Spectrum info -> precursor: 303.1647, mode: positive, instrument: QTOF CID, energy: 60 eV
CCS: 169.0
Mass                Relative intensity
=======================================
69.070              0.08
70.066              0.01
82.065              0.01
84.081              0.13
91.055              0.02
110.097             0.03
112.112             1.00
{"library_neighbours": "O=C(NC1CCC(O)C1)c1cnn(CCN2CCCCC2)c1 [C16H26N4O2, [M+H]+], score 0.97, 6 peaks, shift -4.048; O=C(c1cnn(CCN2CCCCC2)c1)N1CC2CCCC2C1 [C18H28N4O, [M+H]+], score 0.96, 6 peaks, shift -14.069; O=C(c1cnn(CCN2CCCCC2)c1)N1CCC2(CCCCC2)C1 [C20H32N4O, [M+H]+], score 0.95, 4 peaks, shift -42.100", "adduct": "[M+H]+", "formula": "C16H22N4S", "name": "1-(2-{[4-(2-methylphenyl)-4H-1,2,4-triazol-3-yl]sulfanyl}ethyl)piperidine", "smiles": "Cc1ccccc1-n1cnnc1SCCN1CCCCC1"}
